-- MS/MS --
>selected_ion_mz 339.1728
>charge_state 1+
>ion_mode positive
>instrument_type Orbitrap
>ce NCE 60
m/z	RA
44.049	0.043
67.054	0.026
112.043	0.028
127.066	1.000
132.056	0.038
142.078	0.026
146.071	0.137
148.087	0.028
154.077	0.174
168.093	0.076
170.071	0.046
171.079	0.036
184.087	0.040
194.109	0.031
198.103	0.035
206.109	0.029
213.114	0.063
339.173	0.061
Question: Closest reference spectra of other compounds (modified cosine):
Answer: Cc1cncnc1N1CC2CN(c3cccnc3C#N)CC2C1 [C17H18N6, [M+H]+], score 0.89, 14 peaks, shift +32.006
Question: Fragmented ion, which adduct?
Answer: [M+H]+
Question: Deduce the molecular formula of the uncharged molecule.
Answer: C18H19FN6
Question: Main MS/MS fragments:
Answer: 154.077 C7H9FN3+, 146.071 C8H8N3+, 127.066 C6H8FN2+
Question: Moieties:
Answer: nitrile; pyridine; pyrrolidine; pyrimidine; aryl fluoride
Question: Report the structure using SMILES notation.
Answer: CCc1ncnc(N2CC3CN(c4ccc(C#N)nc4)CC3C2)c1F
